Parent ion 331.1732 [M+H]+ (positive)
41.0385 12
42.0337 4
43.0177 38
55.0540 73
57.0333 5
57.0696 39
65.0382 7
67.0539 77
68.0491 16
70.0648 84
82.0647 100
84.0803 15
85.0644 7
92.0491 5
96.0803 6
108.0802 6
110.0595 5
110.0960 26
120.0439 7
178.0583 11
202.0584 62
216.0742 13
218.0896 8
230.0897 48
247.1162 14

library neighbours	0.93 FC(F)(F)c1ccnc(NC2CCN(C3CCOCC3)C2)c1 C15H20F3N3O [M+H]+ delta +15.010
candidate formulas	C13H26N6S2 (-0.3 ppm), C15H29F3S2 (-1.1 ppm), C20H26O2S (+1.7 ppm), C15H21F3N4O (-2.5 ppm); 19 CHNOPSFCl formulas within 5 ppm
formula	C15H21F3N4O
diagnostic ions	70.0648 = pyrrolinium (proline/pyrrolidine immonium); 57.0696 = butyl cation
smiles	Cc1nc(NC2CCN(C3CCOCC3)C2)cc(C(F)(F)F)n1
instrument	Orbitrap ID-X
collision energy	NCE 60%
